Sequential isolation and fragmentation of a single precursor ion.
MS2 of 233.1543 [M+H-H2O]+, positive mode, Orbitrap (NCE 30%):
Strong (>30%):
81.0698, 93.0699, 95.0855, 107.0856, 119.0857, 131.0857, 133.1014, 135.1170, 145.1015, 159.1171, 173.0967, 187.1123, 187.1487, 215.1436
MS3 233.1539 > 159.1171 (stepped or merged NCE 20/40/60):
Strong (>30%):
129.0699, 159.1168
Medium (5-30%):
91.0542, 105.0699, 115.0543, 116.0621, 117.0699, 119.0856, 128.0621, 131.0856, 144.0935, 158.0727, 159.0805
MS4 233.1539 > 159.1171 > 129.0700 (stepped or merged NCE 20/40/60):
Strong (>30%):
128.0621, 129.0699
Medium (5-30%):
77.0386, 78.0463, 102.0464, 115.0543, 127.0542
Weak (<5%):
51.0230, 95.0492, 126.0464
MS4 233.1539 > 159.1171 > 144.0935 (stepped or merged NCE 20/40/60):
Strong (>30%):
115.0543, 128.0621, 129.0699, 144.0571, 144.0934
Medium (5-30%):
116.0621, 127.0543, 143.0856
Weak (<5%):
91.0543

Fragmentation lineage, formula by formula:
C15H21O2+ -(C3H6O2)-> C12H15+ -(C2H6)-> C10H9+
C15H21O2+ -(C3H6O2)-> C12H15+ -(CH3)-> C11H12+
{"formula": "C15H22O3", "class": "Prenol lipids / Terpene lactones", "smiles": "C=CC(C)(O)CCC=C(C)C1CC=C(C)C(=O)O1"}
